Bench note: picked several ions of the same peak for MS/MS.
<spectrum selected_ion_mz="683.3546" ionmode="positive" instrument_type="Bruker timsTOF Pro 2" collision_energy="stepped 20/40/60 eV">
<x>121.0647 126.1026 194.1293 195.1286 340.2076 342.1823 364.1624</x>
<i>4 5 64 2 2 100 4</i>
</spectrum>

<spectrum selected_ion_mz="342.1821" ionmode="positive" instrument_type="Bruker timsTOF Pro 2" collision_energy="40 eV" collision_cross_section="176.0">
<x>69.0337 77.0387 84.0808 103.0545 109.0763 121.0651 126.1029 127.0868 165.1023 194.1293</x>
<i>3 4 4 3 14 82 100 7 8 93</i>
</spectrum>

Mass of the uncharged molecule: 341.1737 from 683.3546 as [2M+H]+, 341.1748 from 342.1821 as [M+H]+.
Give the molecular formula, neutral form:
C19H23N3O3
Fragmentation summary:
from the [2M+H]+ precursor, 342.1823 C19H24N3O3+, 194.1293 C10H16N3O+, 126.1026 C6H12N3+, 121.0647 C8H9O+
Which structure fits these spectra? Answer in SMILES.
Cc1ccc(CC(=O)N2CCCC(c3noc(C4CC4)n3)C2)cc1O
